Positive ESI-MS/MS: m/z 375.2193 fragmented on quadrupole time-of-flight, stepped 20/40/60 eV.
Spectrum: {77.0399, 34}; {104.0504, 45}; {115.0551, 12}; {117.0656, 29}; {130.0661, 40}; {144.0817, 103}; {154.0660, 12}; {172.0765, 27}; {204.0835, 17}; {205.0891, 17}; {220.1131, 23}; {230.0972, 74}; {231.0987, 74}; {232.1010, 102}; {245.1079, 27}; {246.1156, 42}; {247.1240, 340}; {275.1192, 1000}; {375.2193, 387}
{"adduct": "[M+H]+", "neutral_mass": "374.2107", "precursor_ion": "C23H27N4O+", "fragments": "275.1192 C18H15N2O+, 247.1240 C17H15N2+, 246.1156 C17H14N2+, 232.1010 C16H12N2+, 230.0972 C17H12N+", "formula": "C23H26N4O", "groups": "amide, secondary amine, benzene ring, pyrrolidine, pyrazole", "smiles": "c1cc(-c2nn(-c3ccccc3)cc2C(=O)N(C)C2CCNC2)c(C)cc1C"}
